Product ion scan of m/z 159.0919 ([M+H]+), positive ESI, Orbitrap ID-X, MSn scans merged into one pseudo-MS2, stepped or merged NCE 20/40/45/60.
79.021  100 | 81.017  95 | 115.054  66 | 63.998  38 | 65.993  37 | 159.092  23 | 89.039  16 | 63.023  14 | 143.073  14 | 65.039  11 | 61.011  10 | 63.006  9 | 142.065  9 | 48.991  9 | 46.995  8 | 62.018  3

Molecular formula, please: C10H10N2. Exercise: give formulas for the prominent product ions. 143.073 C10H9N+; 142.065 C10H8N+. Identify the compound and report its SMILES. c1cccc2cc(N)c(N)cc12. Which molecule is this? 2,3-Diaminonaphthalene.
